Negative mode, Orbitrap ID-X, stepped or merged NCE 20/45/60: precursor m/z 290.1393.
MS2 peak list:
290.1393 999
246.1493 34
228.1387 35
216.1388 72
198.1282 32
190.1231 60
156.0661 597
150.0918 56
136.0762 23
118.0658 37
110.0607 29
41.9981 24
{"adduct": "[M-H]-", "formula": "C16H21NO4", "fragments": "216.1388 C14H18NO-; 190.1231 C12H16NO-; 156.0661 C7H10NO3-", "diagnostic_ions": "41.9981 = cyanate", "rdbe": "7", "groups": "carboxylic acid, amide, pyrrolidine", "smiles": "O=C(O)C1CC2OCCC2N1C(=O)C1CC2C=CC1CC2"}
